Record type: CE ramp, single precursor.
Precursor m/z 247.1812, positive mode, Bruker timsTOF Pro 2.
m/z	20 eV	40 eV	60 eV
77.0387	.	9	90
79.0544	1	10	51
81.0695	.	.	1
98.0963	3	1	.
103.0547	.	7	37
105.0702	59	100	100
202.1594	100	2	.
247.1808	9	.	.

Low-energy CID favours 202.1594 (C14H20N+), whereas high-energy CID favours 105.0702 (C8H9+).
1. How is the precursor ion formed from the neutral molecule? [M+H]+
2. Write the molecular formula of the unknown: C15H22N2O
3. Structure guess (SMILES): c1(CNC2(C(N)=O)CCCCC2)cccc(C)c1
